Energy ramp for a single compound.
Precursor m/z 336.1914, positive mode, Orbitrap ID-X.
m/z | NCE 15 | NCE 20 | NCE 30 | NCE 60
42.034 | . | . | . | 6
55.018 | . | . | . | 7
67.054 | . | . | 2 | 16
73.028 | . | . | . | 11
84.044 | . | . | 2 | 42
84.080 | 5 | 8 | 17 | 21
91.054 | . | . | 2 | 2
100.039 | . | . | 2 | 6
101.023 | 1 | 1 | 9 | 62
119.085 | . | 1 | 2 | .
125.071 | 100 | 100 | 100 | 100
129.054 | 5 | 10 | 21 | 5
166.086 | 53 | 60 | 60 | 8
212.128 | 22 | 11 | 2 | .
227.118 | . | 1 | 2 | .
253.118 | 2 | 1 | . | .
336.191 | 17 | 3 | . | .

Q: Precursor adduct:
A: [M+H]+
Q: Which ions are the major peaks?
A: 212.128 C11H18NO3+; 166.086 C9H12NO2+; 129.054 C6H9O3+; 125.071 C6H9N2O+; 101.023 C4H5O3+; 84.080 C5H10N+; 84.044 C4H6NO+; 73.028 C3H5O2+
Q: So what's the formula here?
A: C17H25N3O4
Q: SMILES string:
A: CCOC(=O)CCC(=O)N1CCC(Oc2cc(C)nc(C)n2)CC1
